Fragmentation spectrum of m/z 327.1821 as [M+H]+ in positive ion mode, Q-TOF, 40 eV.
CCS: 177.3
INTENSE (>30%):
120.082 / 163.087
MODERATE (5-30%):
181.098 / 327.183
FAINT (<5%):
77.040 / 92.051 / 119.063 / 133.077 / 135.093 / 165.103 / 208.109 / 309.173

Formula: C18H22N4O2
Smiles: Cc1ccc(CCNC(=O)c2cc(N3CCOCC3)ccn2)cn1
